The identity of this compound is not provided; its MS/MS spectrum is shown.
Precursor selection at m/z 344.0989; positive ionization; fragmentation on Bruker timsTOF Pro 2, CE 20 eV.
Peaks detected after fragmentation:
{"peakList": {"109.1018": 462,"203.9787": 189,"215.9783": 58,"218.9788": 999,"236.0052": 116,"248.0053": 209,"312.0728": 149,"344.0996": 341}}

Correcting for [M+H]+, the parent compound comes out at 344.0989 - 1.0073 = 343.0916 Da.
Formula: C15H21NO4S2, +1.2 ppm, RDBE 6 (one of 80 candidates at 10 ppm).
Fragments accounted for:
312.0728 C14H18NO3S2+, loss of methanol (CH4O)
248.0053 C8H10NO4S2+, loss of C7H12
236.0052 C7H10NO4S2+, loss of C8H12
218.9788 C7H7O4S2+, loss of C8H15N
215.9783 C7H6NO3S2+, loss of C8H16O
203.9787 C6H6NO3S2+, loss of C9H16O
109.1018 C8H13+, loss of C7H9NO4S2
Explained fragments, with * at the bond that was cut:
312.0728 *C(=O)c1scc(C)c1S(=O)(=O)NCCC1=CCCCC1
248.0053 *CNS(=O)(=O)c1c(C)csc1C(=O)OC
236.0052 *NS(=O)(=O)c1c(C)csc1C(=O)OC
218.9788 *S(=O)(=O)c1c(C)csc1C(=O)OC
ID: c1sc(C(=O)OC)c(S(=O)(=O)NCCC2=CCCCC2)c1C  FORMULA: C15H21NO4S2
